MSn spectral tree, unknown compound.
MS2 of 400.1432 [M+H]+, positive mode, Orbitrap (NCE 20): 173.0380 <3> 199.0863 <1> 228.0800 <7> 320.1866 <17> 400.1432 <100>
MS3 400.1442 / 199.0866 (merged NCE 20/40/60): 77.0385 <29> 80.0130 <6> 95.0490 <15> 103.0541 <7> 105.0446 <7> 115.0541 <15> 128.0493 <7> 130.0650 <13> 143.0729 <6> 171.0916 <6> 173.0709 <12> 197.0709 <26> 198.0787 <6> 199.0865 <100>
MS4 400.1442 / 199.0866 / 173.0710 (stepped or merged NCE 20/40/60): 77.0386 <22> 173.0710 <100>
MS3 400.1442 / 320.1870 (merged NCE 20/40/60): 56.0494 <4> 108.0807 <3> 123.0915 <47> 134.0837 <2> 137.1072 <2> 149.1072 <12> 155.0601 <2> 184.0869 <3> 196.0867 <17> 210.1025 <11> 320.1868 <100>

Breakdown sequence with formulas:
C19H22N5O3S+, minus C7H11N3O2S gives C12H11N2O+, minus C2H2 gives C10H9N2O+
Q: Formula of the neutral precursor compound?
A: C19H21N5O3S
Q: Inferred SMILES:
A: Cc1nn(C)c(C)c1S(=O)(=O)N1CC(n2nc(-c3ccccc3)ccc2=O)C1
